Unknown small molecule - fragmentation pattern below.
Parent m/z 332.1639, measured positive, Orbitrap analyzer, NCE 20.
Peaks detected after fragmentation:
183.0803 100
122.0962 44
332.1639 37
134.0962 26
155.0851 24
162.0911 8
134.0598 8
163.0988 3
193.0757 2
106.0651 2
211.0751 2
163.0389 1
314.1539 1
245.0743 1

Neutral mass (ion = [M+H]+): 332.1639 - 1.0073 = 331.1566 Da.
5 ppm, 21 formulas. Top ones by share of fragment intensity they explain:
C12H19F2N7O2 -0.6 ppm, 88%
C17H22ClN5 +0.8 ppm, 88%
C22H21NO2 -1.8 ppm, 98%
C13H23FN5O2P -2.2 ppm, 87%
C15H18FN7O +2.8 ppm, 98%
Tie-break: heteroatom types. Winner C22H21NO2 (-1.8 ppm, RDBE 13); runner-up C15H18FN7O needs more element kinds.
Given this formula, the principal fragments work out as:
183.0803 C13H11O+, loss of C9H11NO
162.0911 C10H12NO+, loss of C12H10O
155.0851 C12H11+, loss of C10H11NO2
134.0962 C9H12N+, loss of C13H10O2
134.0598 C8H8NO+, loss of C14H14O
122.0962 C8H12N+, loss of C14H10O2
Substructure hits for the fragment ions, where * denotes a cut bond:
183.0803 *COc1ccccc1-c1ccccc1
162.0911 *CC(=O)Nc1ccc(CC)cc1
155.0851 *c1ccccc1-c1ccccc1
122.0962 *Nc1ccc(CC)cc1
Identified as CCc1ccc(NC(=O)COc2ccccc2-c2ccccc2)cc1 (molecular formula C22H21NO2).
